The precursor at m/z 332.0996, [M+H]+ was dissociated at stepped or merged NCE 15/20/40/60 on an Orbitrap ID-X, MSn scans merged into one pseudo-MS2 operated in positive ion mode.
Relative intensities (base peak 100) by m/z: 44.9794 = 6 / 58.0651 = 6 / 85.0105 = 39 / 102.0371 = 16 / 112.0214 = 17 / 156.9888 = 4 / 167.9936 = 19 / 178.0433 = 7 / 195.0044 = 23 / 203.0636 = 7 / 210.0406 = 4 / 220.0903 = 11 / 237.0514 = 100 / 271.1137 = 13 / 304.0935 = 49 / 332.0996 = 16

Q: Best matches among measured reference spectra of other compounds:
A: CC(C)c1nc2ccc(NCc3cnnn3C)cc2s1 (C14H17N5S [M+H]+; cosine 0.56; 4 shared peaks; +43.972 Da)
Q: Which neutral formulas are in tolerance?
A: C11H22FNO5S2 (-0.1 ppm), C14H19ClFN3OS (+0.6 ppm), C15H17N5S2 (-0.6 ppm), C11H14FN5O6 (-1.5 ppm), C7H10F5N9O (-1.6 ppm); 33 CHNOPSFCl formulas within 5 ppm
Q: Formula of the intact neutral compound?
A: C15H17N5S2
Q: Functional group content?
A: thiophene, pyrimidine
Q: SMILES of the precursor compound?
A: c1(NCc2snnc2C)ncnc2sc3c(c12)CCC(C)C3
